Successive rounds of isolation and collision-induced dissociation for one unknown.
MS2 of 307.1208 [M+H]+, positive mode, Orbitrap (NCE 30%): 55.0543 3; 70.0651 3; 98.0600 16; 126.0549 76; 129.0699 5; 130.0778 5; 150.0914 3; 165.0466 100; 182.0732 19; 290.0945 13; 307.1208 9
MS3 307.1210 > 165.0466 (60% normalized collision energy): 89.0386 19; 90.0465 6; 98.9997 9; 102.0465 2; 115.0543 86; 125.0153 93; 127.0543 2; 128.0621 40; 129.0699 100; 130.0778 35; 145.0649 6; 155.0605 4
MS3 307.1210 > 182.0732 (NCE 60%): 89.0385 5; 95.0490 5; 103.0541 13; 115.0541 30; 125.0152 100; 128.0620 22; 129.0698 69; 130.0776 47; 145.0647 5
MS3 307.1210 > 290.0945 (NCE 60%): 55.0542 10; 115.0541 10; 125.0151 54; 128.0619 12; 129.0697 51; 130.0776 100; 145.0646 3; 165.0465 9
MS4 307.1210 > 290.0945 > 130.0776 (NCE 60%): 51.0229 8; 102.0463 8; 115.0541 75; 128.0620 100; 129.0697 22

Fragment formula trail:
C16H20ClN2O2+ -(C6H10N2O2)-> C10H10Cl+
C16H20ClN2O2+ -(C6H7NO2)-> C10H13ClN+
C16H20ClN2O2+ -(H3N)-> C16H17ClNO2+ -(C6H7ClNO2)-> C10H10+
Q: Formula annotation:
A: C16H19ClN2O2
Q: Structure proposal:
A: O=C1CC(C(=O)N2CCCC2c2ccc(Cl)cc2)CCN1
